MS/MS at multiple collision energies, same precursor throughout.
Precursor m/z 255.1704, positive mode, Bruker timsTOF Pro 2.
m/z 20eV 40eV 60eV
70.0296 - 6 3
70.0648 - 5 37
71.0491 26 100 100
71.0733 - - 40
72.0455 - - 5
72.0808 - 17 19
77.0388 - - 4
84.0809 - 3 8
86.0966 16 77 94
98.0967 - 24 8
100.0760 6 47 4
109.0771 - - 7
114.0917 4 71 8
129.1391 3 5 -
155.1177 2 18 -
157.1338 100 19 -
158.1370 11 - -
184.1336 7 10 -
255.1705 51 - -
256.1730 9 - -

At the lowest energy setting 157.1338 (C8H17N2O+) is the base peak; at the highest, 71.0491 (C4H7O+) is.
adduct: [M+H]+
formula: C13H22N2O3
smiles: CC1C(C)N(C(=O)C2CCCO2)C(C)C(=O)N1C
name: 1,3,5,6-tetramethyl-4-[(2R)-oxolane-2-carbonyl]piperazin-2-one
